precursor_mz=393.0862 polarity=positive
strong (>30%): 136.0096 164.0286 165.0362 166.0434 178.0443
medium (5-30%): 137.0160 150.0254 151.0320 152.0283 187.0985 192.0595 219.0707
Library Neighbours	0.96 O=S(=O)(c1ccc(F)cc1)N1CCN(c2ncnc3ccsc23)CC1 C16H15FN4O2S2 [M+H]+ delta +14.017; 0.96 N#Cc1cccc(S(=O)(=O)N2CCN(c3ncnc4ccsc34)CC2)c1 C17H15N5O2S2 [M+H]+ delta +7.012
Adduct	[M+H]+
Formula	C17H17FN4O2S2
Fragments	192.0595 C9H10N3S+
Rdbe	11
Groups	sulfonamide, benzene ring, piperazine, thiophene, pyrimidine, aryl fluoride
Smiles	Cc1cc(F)cc(S(=O)(=O)N2CCN(c3ncnc4ccsc34)CC2)c1
Instrument	Bruker timsTOF Pro 2
Collision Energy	60 eV
Ccs	189.0
